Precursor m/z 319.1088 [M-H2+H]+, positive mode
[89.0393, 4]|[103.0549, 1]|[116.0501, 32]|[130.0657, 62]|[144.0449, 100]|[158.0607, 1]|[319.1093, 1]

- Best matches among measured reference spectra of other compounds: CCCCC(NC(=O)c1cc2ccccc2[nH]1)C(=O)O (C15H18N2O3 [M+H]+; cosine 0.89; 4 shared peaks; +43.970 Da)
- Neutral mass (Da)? 320.1161
- Elemental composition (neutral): C19H16N2O3
- Determine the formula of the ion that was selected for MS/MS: C19H15N2O3+
- Assign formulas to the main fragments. 144.0449 C9H6NO+, 130.0657 C9H8N+, 116.0501 C8H6N+, 89.0393 C7H5+
- SMILES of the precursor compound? C(=O)(c1cccc(CC#N)c1)N1Cc2ccccc2CC1C(=O)O
- Proposed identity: 2-[3-(cyanomethyl)benzoyl]-1,2,3,4-tetrahydroisoquinoline-3-carboxylic acid
- Instrument: Bruker timsTOF Pro 2
- CE: stepped 20/40/60 eV
- CCS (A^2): 170.6
